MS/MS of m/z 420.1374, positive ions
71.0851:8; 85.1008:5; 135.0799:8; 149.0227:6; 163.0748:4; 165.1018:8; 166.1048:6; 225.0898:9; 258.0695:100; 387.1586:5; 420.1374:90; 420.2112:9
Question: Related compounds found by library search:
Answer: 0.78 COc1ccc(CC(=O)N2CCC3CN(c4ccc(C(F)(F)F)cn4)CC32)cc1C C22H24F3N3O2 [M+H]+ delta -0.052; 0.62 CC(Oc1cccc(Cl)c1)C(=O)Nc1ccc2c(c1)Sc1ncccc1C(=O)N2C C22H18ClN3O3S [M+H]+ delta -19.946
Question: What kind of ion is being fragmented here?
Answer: [M+H]+
Question: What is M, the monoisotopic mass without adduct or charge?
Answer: 419.1304
Question: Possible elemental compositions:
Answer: C23H21N3O3S (-0.6 ppm), C23H18F5NO (-1.7 ppm), C16H18FN9O2S (+3.1 ppm); 91 CHNOPSFCl formulas within 5 ppm
Question: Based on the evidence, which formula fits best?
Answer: C23H21N3O3S
Question: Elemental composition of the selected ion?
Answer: C23H22N3O3S+
Question: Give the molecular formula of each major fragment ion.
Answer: 387.1586 C23H21N3O3+; 258.0695 C13H12N3OS+
Question: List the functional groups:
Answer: amide, lactam, methoxy, benzene ring, pyridine
Question: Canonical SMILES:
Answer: COc1cccc(CCC(=O)Nc2ccc3c(c2)Sc2ncccc2C(=O)N3C)c1
Question: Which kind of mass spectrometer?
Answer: Orbitrap ID-X
Question: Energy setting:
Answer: 20% (normalized)
